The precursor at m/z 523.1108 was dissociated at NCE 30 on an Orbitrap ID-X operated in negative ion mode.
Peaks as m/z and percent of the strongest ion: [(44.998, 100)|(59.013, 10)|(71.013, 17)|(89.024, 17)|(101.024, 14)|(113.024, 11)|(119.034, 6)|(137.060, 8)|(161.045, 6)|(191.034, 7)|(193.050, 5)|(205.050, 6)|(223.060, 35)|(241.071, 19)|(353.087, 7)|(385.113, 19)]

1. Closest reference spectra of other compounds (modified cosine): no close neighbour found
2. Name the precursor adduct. [M+HCOO]-
3. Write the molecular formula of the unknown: C19H26O12S
4. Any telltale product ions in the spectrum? 113.024 = hexuronic-acid or hexose ring fragment, 59.013 = acetate or sugar cross-ring ion
5. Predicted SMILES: COC(=O)C1=COC(OC2OC(CO)C(O)C(O)C2O)C2C(COC(=O)SC)=CC(O)C12
6. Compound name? Paederosidic acid methyl ester
7. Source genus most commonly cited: Paederia
